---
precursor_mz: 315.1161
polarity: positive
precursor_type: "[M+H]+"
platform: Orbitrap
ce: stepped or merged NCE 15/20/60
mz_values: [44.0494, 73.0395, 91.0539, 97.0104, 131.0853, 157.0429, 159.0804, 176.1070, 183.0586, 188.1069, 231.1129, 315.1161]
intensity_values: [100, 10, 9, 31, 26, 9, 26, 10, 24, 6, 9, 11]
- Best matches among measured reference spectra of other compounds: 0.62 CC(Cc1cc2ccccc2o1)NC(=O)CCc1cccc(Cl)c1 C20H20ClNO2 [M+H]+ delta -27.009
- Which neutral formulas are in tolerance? C17H18N2O2S (-0.2 ppm), C15H20FO4P (+1.6 ppm), C14H22ClF3S (+1.7 ppm); 25 CHNOPSFCl formulas within 5 ppm
- Candidate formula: C17H18N2O2S
- Determine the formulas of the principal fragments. 131.0853 C10H11+, 97.0104 C5H5S+, 44.0494 C2H6N+
- Present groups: urea, benzene ring, furan, thiophene
- Deduced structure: c1cccc2oc(CC(C)NC(=O)NCc3cccs3)cc12
